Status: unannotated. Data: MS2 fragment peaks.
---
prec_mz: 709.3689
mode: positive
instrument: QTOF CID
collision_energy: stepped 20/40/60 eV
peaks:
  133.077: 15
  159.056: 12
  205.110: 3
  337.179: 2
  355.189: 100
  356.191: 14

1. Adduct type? [2M+H]+
2. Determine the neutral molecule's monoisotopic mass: 354.1804
3. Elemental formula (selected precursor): C36H45N12O4+
4. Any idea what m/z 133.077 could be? C8H9N2+
5. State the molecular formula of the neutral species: C18H22N6O2
6. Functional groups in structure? amide; alcohol; pyridine; imidazole
7. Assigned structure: Cc1ccc2ncc(C(=O)NCC3CC(c4nncn4C)CC3O)n2c1
